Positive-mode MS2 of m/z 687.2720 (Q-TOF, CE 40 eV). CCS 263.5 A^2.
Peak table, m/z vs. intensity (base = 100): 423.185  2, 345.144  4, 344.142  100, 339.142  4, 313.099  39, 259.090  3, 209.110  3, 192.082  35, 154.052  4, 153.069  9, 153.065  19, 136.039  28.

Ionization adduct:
[2M+H]+
Top-ranked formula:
C18H18FN3O3
Identify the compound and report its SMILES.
Cc1ccc(C(=O)NC2CC(=O)N(C)C2c2ccc(F)cc2)c(=O)[nH]1
